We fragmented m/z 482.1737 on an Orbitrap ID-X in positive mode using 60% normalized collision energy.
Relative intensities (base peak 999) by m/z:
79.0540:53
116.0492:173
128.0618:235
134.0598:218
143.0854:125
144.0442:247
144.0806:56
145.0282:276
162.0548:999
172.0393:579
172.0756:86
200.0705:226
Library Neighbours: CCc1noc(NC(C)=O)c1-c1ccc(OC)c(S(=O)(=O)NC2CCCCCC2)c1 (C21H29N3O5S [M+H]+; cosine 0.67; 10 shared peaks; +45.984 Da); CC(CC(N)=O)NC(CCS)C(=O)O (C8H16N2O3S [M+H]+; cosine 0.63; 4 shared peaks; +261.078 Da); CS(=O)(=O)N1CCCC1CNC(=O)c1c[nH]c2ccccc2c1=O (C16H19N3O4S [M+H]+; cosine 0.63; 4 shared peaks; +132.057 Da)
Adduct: [M+H]+
Candidate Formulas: C15H25F2N9O5S (-0.7 ppm), C25H27N3O5S (-1.5 ppm), C15H32ClN3O12 (-2.1 ppm), C22H28FN3O6S (-3.9 ppm); 153 CHNOPSFCl formulas within 5 ppm
Formula: C25H27N3O5S
Fragments: 200.0705 C12H10NO2+, 172.0756 C11H10NO+, 144.0806 C10H10N+, 143.0854 C11H11+, 128.0618 C10H8+
Groups: amide, methoxy, sulfonamide, benzene ring
Smiles: CCc1noc(NC(C)=O)c1-c1ccc(OC)c(S(=O)(=O)N2CC=C(c3ccccc3)CC2)c1
Name: N-(3-ETHYL-4-{4-METHOXY-3-[(4-PHENYL-1,2,3,6-TETRAHYDROPYRIDIN-1-YL)SULFONYL]PHENYL}-1,2-OXAZOL-5-YL)ACETAMIDE
